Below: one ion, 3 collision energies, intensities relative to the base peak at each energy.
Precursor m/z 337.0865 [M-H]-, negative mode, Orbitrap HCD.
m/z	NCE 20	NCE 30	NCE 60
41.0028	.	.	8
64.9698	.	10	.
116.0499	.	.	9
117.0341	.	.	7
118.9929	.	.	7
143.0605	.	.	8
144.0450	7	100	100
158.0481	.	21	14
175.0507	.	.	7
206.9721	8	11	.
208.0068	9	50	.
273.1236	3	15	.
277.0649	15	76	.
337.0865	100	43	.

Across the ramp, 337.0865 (C15H17N2O5S-) is the base peak at the low end and 144.0450 (C9H6NO-) at the high end.
{"fragments": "277.0649 C13H13N2O3S-, 208.0068 C9H6NO3S-, 144.0450 C9H6NO-, 64.9698 HO2S-", "formula": "C15H18N2O5S", "smiles": "COC(=O)C(NS(=O)(=O)c1cnc(-c2ccccc2)o1)C(C)C"}
